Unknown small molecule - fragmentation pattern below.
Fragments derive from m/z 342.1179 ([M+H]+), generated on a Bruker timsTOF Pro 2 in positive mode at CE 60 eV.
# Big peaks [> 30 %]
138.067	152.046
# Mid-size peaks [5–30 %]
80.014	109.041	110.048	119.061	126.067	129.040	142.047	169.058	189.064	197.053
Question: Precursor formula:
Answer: C14H15F3N5O2+
Question: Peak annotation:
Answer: 189.064 C8H8F3N2+; 152.046 C6H6N3O2+
Question: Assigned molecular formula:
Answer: C14H14F3N5O2
Question: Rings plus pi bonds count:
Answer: 9
Question: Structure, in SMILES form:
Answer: Cn1nc(NC(=O)Cn2nc(C(F)(F)F)c3c2CCC3)ccc1=O
